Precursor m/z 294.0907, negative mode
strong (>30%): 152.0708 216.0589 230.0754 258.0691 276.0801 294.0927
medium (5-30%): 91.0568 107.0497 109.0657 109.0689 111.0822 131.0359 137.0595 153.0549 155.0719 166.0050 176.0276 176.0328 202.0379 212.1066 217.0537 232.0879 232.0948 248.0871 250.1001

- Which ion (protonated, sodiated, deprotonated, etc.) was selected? [M-H]-
- Exact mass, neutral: 295.0975
- Which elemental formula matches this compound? C15H18ClNO3
- MS2 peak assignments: 276.0801 C15H15ClNO2-; 258.0691 C15H13ClNO-; 230.0754 C14H13ClN-; 216.0589 C13H11ClN-; 152.0708 C8H10NO2-
- Key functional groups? carboxylic acid, amide, benzene ring, aryl chloride
- Translate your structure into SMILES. O=C(O)C1CCCC(C(=O)NCc2ccccc2Cl)C1
- MS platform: Bruker timsTOF Pro 2
- CE: 40 eV
- CCS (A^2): 168.6
